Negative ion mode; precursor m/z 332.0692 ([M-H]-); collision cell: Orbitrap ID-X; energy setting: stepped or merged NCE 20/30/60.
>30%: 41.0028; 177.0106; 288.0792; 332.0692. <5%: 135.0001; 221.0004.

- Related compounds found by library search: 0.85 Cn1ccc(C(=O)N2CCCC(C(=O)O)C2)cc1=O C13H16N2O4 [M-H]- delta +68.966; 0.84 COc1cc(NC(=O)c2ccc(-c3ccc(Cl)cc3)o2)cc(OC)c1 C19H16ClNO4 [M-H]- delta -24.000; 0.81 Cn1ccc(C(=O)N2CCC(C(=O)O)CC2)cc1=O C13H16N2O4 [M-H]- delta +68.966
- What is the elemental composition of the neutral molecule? C17H16ClNO4
- Deduce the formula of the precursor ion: C17H15ClNO4-
- What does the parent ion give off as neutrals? CO2 (carbon dioxide) to 288.0792
- Structure, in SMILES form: O=C(O)C1CCCN(C(=O)c2ccc(-c3ccccc3Cl)o2)C1
